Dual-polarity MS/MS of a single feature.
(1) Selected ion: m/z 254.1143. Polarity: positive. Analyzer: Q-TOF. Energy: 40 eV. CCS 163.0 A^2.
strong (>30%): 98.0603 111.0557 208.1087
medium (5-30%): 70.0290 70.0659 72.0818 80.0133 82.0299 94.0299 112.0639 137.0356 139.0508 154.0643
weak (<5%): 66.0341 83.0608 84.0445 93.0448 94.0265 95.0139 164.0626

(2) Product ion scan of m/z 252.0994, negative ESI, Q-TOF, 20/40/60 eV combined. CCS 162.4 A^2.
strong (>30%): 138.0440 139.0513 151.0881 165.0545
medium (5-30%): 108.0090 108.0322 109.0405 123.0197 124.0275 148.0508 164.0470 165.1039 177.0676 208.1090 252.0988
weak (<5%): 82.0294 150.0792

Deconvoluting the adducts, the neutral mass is 253.1070 from 254.1143 as [M+H]+; 253.1067 from 252.0994 as [M-H]-.
{"formula": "C11H15N3O4", "fragments": "from the [M-H]- precursor, 177.0676 C9H9N2O2-; 139.0513 C6H7N2O2-; 138.0440 C6H6N2O2-; 124.0275 C5H4N2O2-; 109.0405 C5H5N2O-", "smiles": "CC(C)C(NC(=O)c1ccc(=O)n(C)n1)C(=O)O"}
